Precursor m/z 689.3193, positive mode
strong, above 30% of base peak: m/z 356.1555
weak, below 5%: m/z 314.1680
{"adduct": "[2M+Na]+", "formula": "C18H21F2N3O", "instrument": "Bruker timsTOF Pro 2", "collision_energy": "stepped 20/40/60 eV", "ccs": "254.5"}
